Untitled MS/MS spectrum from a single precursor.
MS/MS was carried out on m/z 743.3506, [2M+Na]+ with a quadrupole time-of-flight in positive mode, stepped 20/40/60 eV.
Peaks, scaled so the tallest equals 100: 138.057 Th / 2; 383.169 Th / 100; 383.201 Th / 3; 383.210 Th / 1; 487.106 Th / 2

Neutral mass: 360.1798
What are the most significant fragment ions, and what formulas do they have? 383.169 C18H24N4NaO4+
Which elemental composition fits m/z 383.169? C18H24N4NaO4+
State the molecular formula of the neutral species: C18H24N4O4
In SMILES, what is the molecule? Cc1ccnc(NC(=O)C2CCN(C(=O)CN3CCOCC3=O)CC2)c1
